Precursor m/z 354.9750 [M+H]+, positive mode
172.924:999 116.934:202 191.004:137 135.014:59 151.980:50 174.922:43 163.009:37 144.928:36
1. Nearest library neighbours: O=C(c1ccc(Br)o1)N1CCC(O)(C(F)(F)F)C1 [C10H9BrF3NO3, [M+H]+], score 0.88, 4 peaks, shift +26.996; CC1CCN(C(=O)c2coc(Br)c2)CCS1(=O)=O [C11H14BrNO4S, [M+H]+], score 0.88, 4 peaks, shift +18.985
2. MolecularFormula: C13H11BrN2O3S
3. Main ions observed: 172.924 C5H2BrO2+, 135.014 C7H5NS+, 116.934 C3H2Br+
4. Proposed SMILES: O=C(Nc1sccc1C(=O)NC1CC1)c1ccc(Br)o1
5. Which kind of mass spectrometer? Bruker timsTOF Pro 2
6. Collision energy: 60 eV
7. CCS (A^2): 172.2
